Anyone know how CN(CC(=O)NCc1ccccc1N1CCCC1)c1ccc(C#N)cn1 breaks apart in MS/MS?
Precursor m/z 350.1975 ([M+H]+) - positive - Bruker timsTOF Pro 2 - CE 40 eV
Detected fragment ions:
MZ | RelativeIntensity % | label
91.0550 | 2 | C7H7+
118.0656 | 7 | C8H8N+
146.0717 | 68 | C8H8N3+
148.1124 | 3 | C10H14N+
158.0971 | 4 | C11H12N+
160.1125 | 100 | C11H14N+
174.0666 | 6 | C9H8N3O+
Collision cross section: 180.2
